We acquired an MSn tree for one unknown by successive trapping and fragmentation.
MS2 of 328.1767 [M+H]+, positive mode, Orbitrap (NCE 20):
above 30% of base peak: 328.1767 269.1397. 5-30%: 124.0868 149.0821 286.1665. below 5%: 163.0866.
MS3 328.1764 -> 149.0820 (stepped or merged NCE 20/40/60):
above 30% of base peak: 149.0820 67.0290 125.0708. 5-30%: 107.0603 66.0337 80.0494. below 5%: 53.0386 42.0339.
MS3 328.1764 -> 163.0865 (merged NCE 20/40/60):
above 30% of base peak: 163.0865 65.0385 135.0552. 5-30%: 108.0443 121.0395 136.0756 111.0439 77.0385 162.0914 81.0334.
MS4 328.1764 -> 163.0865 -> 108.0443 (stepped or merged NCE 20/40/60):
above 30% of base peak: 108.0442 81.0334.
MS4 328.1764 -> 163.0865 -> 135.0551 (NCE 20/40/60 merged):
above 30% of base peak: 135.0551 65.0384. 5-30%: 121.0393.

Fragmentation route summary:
C17H22N5O2+ -(C10H13NO2)-> C7H9N4+
C17H22N5O2+ -(C8H11N3O)-> C9H11N2O+ -(C3H5N)-> C6H6NO+
C17H22N5O2+ -(C8H11N3O)-> C9H11N2O+ -(C2H4)-> C7H7N2O+
Based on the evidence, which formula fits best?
C17H21N5O2
Which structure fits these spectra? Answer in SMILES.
CCOc1ccc(NC(=NC(C)=O)Nc2nc(C)cc(C)n2)cc1
